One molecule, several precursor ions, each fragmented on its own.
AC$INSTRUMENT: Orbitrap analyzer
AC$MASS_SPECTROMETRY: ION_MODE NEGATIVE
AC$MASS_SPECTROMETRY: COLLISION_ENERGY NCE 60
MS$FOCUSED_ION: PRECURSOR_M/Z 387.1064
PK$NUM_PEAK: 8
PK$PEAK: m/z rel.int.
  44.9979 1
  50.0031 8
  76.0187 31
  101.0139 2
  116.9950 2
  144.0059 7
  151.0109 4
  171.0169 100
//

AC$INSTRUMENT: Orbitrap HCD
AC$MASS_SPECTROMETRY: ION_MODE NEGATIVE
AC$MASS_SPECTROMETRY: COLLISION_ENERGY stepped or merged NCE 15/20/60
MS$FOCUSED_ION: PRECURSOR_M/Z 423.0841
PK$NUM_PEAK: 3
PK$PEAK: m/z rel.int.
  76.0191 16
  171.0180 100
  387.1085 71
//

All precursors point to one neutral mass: 388.1137 from 387.1064 as [M-H]-; 388.1147 from 423.0841 as [M+Cl]-.
1. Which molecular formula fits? C19H15F3N4O2
2. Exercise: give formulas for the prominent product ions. from the [M+Cl]- precursor, 387.1085 C19H14F3N4O2-; 171.0180 C7H2F3N2-
3. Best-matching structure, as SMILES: N#Cc1cc(C(=O)Nc2cccc(CN3CCCC3=O)c2)cnc1C(F)(F)F
